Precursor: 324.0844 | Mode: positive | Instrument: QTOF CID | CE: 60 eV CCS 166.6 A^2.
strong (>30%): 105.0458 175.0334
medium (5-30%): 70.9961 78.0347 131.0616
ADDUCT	[M+H]+
FORMULA	C14H17N3O2S2
SMILES	O=S1(=O)CCCC1CNCc1csc(-c2ccccn2)n1
